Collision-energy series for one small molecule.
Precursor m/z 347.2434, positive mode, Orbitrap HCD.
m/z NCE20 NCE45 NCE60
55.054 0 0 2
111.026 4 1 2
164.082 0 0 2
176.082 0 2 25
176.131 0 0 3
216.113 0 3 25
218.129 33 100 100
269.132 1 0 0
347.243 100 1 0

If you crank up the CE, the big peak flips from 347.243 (C19H31N4O2+) to 218.129 (C12H16N3O+).
ADDUCT	[M+H]+
FRAGMENTS	218.129 C12H16N3O+, 216.113 C12H14N3O+, 176.082 C9H10N3O+
FORMULA	C19H30N4O2
SMILES	CCC1(C)CN(C(=O)NCc2cc(C)nc(N3CCCC3)c2)CCO1
